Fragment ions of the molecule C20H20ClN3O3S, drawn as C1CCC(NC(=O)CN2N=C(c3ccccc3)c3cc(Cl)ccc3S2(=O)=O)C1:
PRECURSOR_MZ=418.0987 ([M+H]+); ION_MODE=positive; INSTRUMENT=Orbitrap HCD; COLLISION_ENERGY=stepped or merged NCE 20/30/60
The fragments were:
mz,intensity,formula
205.0761,90,C14H9N2+
206.0838,16,
241.0527,6,C14H10ClN2+
278.0038,5,C13H9ClNO2S+
293.0146,10,C13H10ClN2O2S+
305.0144,100,C14H10ClN2O2S+
350.0355,34,C15H13ClN3O3S+
418.0983,44,C20H21ClN3O3S+
